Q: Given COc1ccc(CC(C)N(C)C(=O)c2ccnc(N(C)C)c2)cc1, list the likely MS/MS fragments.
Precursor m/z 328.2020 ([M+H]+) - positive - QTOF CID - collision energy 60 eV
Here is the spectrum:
#1 (180.1138 : 15) C9H14N3O+
#2 (178.0985 : 10) C9H12N3O+
#3 (165.0897 : 10)
#4 (164.0828 : 11) C8H10N3O+
#5 (151.0875 : 2) C8H11N2O+
#6 (150.0679 : 4)
#7 (139.0876 : 2)
#8 (137.0718 : 23) C7H9N2O+
#9 (136.0641 : 32) C7H8N2O+
#10 (135.0561 : 7) C7H7N2O+
#11 (122.0847 : 100) C7H10N2+
#12 (121.0737 : 31)
#13 (107.0613 : 31) C6H7N2+
#14 (106.0293 : 2) C6H4NO+
#15 (94.0662 : 7)
#16 (93.0562 : 5)
#17 (91.0555 : 3) C7H7+
#18 (80.0507 : 18) C5H6N+
#19 (79.0428 : 3) C5H5N+
#20 (78.0348 : 3) C5H4N+
